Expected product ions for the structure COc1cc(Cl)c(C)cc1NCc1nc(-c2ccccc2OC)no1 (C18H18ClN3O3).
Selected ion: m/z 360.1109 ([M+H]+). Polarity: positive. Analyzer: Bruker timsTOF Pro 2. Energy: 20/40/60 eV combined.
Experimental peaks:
large: 168.0219 [C8H7ClNO+], 169.0295, 184.0531 [C9H11ClNO+] | medium: 121.0892 [C8H11N+], 131.0735 [C9H9N+], 134.0571, 149.0716 [C8H9N2O+], 360.1107 [C18H19ClN3O3+] | small: 141.0344
Ion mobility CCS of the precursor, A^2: 179.8
